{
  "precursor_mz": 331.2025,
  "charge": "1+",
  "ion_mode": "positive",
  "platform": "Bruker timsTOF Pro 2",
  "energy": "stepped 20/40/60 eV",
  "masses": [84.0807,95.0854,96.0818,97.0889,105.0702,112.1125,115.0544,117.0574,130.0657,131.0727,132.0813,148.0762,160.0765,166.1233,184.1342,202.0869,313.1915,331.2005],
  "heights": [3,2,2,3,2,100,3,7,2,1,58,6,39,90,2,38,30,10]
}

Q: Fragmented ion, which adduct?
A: [M+H]+
Q: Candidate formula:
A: C19H26N2O3
Q: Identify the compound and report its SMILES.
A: CC(C)(O)C1CCCN1C(=O)CCN1C(=O)CCc2ccccc21
